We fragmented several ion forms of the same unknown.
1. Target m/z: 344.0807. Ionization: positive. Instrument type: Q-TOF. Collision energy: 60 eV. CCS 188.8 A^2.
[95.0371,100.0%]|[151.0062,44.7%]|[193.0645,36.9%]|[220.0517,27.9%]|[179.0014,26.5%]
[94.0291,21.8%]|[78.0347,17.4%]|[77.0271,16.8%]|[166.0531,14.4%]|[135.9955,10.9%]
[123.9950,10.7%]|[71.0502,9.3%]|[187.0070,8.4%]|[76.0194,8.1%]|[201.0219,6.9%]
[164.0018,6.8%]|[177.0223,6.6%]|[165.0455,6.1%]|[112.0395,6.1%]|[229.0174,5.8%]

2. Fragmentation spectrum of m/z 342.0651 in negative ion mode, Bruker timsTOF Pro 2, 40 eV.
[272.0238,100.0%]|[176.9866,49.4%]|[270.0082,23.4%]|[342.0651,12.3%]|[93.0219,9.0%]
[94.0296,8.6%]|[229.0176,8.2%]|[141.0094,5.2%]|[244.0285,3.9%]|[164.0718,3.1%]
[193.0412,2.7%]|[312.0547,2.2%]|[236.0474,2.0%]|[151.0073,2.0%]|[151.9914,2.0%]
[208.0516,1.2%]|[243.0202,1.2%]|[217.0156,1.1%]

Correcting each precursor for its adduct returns 343.0734 from 344.0807 as [M+H]+; 343.0724 from 342.0651 as [M-H]-.
FORMULA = C17H14ClN3O3
FRAGMENTS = from the [M-H]- precursor, 272.0238 C13H7ClN3O2-, 270.0082 C13H5ClN3O2-, 229.0176 C12H6ClN2O-, 176.9866 C8H2ClN2O-, 94.0296 C5H4NO-
NAME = N-(3-chloro-4-cyanophenyl)-2-(oxolan-3-yloxy)pyridine-4-carboxamide
SMILES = N#Cc1ccc(NC(=O)c2ccnc(OC3CCOC3)c2)cc1Cl
